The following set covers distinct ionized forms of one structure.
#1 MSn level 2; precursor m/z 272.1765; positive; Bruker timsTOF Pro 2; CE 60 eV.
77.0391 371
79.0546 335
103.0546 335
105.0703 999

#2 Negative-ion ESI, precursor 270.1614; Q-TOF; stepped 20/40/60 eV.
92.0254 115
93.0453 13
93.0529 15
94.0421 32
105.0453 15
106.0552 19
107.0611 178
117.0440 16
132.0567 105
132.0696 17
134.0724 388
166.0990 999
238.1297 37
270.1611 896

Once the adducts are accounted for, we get 271.1692 from 272.1765 as [M+H]+, 271.1687 from 270.1614 as [M-H]-.
Candidate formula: C16H21N3O. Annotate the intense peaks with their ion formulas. from the [M+H]+ precursor, 105.0703 C8H9+, 103.0546 C8H7+, 79.0546 C6H7+, 77.0391 C6H5+. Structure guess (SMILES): COC1CC(c2ncc[nH]2)N(CCc2ccccc2)C1.
